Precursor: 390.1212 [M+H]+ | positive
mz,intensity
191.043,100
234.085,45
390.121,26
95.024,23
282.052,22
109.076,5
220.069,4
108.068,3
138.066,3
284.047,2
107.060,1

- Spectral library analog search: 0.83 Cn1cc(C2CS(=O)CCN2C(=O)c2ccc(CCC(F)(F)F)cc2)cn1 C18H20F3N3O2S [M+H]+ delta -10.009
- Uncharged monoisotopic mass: 389.1133
- Formula: C15H18F3N5O2S
- Peak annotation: 282.052 C9H11F3N3O2S+; 234.085 C9H11F3N3O+; 220.069 C8H9F3N3O+; 191.043 C7H6F3N2O+; 109.076 C6H9N2+; 95.024 C4H3N2O+
- Detected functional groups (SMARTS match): amide, pyrazole, trifluoromethyl
- Structure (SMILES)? Cn1cc(C2CS(=O)CCN2C(=O)c2cnn(CCC(F)(F)F)c2)cn1
- Which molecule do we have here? 3-(1-methyl-1H-pyrazol-4-yl)-4-[1-(3,3,3-trifluoropropyl)-1H-pyrazole-4-carbonyl]-1lambda4-thiomorpholin-1-one
- Instrument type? Bruker timsTOF Pro 2
- CE: 20/40/60 eV combined
- Collision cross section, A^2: 191.2
